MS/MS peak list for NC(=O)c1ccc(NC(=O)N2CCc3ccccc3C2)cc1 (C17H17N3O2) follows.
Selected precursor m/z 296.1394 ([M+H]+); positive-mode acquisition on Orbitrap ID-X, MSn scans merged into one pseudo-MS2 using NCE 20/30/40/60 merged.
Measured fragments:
**over 30%** 105.0697 [C8H9+], 134.0963 [C9H12N+], 160.0756 [C10H10NO+], 296.1399 [C17H18N3O2+]
**5 to 30%** 115.0541 [C9H7+], 117.0698 [C9H9+], 142.0651 [C10H8N+], 163.0502 [C8H7N2O2+]
